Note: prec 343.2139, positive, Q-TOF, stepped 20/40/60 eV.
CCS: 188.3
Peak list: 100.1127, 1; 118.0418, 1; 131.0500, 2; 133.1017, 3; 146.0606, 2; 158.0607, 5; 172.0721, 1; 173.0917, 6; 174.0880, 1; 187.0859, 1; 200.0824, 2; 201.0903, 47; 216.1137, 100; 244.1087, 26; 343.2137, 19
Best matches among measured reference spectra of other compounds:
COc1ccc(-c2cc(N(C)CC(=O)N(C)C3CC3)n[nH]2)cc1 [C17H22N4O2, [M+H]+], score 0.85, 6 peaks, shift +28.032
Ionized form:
[M+H]+
Proposed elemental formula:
C19H26N4O2
Structure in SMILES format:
COc1ccccc1-c1cc(N(C)CC(=O)N2CCCCCC2)n[nH]1
Molecule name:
1-(azepan-1-yl)-2-{[5-(2-methoxyphenyl)-1H-pyrazol-3-yl](methyl)amino}ethan-1-one
